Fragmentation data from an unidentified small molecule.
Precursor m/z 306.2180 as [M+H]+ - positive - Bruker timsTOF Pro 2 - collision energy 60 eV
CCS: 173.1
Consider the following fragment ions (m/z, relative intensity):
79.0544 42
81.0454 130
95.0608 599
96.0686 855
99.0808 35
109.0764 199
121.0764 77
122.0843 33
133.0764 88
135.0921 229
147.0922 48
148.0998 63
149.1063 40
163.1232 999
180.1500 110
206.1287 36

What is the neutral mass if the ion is [M+H]+? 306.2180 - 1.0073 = 305.2107 Da.
Of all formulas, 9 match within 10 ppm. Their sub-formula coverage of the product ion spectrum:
C10H27N9S -0.9 ppm, 51%
C17H27N3O2 +1.3 ppm, 94%
C14H28FN3O3 -2.4 ppm, 25%
C10H24FN9O +6.4 ppm, 55%
C15H26F3N3 +9.3 ppm, 52%
We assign C17H27N3O2, which fits the MS/MS peaks best (+1.3 ppm; RDBE = 6).
Explaining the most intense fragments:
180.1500 C10H18N3+, loss of C7H10O2
163.1232 C10H15N2+, loss of C7H13NO2
135.0921 C8H11N2+, loss of C9H17NO2
109.0764 C6H9N2+, loss of C11H19NO2
96.0686 C5H8N2+, loss of C12H20NO2
95.0608 C5H7N2+, loss of C12H21NO2
81.0454 C4H5N2+, loss of C13H23NO2
Compound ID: 4-[(1-methyl-1H-imidazol-2-yl)methyl]-1-(2-methyloxane-3-carbonyl)piperidine; molecular formula C17H27N3O2; SMILES CC1OCCCC1C(=O)N1CCC(Cc2nccn2C)CC1
